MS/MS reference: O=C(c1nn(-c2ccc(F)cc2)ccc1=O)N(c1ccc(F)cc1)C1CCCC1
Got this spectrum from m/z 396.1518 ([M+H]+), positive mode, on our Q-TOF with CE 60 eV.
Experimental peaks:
  75.023   4 C6H3+
  95.029   40 C6H4F+
  107.030   14 C7H4F+
  114.034   6 C8H4N+
  123.035   3
  134.040   100 C8H5FN+
  141.045   20 C9H5N2+
  147.036   36
  160.044   32
  161.051   20 C9H6FN2+
  189.046   100 C10H6FN2O+
  310.080   8 C17H10F2N3O+
